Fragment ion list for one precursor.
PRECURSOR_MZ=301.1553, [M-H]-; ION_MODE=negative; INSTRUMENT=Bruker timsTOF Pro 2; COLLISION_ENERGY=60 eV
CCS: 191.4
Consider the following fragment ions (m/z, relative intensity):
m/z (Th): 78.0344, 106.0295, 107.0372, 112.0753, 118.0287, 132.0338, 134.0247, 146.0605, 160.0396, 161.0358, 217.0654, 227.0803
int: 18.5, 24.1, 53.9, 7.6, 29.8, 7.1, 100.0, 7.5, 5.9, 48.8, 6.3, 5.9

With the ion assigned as [M-H]-, the free molecule has mass 301.1553 + 1.0073 = 302.1626.
Got 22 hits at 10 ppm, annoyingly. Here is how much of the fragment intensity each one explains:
C12H23ClN6O +1.3 ppm, 86%
C17H22N2O3 -1.5 ppm, 98%
C10H22N8OS -3.8 ppm, 96%
Since C17H22N2O3 explains more fragment intensity than any rival, it was chosen (-1.5 ppm, RDBE 8).
The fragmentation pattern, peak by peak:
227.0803 C13H11N2O2-, loss of C4H10O
161.0358 C8H5N2O2-, loss of C9H16O
160.0396 C9H6NO2-, loss of C8H15NO
146.0605 C9H8NO-, loss of C8H13NO2
118.0287 C7H4NO-, loss of C10H17NO2
112.0753 C6H10NO-, loss of C11H11NO2
78.0344 C5H4N-, loss of C12H17NO3
Answer: C17H22N2O3, COc1ccc(NC(=O)C2CCCC2)c(C(=O)NC2CC2)c1
